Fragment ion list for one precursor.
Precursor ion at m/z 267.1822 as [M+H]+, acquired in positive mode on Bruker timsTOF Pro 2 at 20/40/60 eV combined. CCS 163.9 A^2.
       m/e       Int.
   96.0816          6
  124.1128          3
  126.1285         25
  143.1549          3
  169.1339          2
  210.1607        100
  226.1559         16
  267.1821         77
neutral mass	266.1743
precursor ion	C13H23N4O2+
fragments	226.1559 C11H20N3O2+; 126.1285 C8H16N+; 96.0816 C6H10N+
neutral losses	C2H3N (acetonitrile) to 226.1559
formula	C13H22N4O2
rdbe	5
groups	amide; tertiary amine; pyrrolidine
smiles	CCN1CC(NC(=O)Cc2nonc2C)C(C)(C)C1
